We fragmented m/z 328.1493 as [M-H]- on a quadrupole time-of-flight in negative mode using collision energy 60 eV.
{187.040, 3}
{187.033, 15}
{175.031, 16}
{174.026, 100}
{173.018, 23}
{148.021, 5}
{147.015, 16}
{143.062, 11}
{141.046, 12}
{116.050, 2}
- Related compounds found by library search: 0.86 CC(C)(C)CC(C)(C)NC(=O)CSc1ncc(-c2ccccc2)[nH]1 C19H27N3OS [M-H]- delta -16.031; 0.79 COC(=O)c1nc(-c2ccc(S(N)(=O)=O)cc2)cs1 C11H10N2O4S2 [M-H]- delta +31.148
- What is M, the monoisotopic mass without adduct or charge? 329.1562
- Candidate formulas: C18H23N3OS (+1.2 ppm), C13H18F3N7 (-3.0 ppm), C12H26Cl2FN5 (+5.0 ppm); 41 CHNOPSFCl formulas within 10 ppm
- Determine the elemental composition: C18H23N3OS
- Can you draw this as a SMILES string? C1CCCC(C)C1NC(=O)CSc1nc(-c2ccccc2)c[nH]1
